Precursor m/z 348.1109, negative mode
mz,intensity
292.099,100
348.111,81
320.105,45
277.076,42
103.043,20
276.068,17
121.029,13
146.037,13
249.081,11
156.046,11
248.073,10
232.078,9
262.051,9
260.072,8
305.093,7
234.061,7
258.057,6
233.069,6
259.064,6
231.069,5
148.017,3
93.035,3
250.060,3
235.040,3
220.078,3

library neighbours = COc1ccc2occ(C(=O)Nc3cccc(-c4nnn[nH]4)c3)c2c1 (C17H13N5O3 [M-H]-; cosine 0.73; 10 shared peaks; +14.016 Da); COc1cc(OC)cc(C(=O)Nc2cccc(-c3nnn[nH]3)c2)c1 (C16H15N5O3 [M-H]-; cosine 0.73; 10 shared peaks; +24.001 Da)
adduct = [M-H]-
formula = C18H15N5O3
precursor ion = C18H14N5O3-
fragments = 248.073 C16H10NO2-; 156.046 C10H6NO-; 103.043 C7H5N-
name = 5-methoxy-2-methyl-N-[3-(1H-1,2,3,4-tetrazol-5-yl)phenyl]-1-benzofuran-3-carboxamide
smiles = COc1ccc2oc(C)c(C(=O)Nc3cccc(-c4nnn[nH]4)c3)c2c1
instrument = Bruker timsTOF Pro 2
collision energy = stepped 20/40/60 eV
ccs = 183.5
